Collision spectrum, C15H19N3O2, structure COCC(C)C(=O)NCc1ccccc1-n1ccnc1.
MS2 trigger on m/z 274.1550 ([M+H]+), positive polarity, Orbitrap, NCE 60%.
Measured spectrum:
HIGH [over 30%]	157.0759 [C10H9N2+] 156.0680 [C10H8N2+] 130.0649 [C9H8N+] 103.0539
MID [5 to 30%]	116.0493 [C8H6N+] 73.0644 [C4H9O+] 45.0333 [C2H5O+]
LOW [up to 5%]	174.1023 [C10H12N3+] 131.0603 117.0577 [C8H7N+] 106.0650 [C7H8N+] 59.0488 [C3H7O+] 41.0384 [C3H5+]
